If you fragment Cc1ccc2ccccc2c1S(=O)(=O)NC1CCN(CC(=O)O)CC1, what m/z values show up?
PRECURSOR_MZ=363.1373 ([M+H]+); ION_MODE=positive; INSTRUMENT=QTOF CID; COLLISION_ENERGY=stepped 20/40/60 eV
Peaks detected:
88.0402:20 (C3H6NO2+)
96.0814:17 (C6H10N+)
114.0557:7 (C5H8NO2+)
114.0918:9 (C6H12NO+)
115.0549:16
141.0705:40 (C11H9+)
142.0868:100 (C7H12NO2+)
363.1380:80 (C18H23N2O4S+)
Ion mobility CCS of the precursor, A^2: 181.0
